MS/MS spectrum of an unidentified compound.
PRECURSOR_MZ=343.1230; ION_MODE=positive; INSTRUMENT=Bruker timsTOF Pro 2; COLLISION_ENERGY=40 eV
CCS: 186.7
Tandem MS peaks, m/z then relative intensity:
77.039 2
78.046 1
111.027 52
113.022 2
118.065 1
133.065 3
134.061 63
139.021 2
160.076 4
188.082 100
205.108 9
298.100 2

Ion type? [M+H]+. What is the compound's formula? C17H18N4O2S. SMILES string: COc1ccc(-c2nc(CNC(=O)Cc3ccc(C)s3)n[nH]2)cc1.
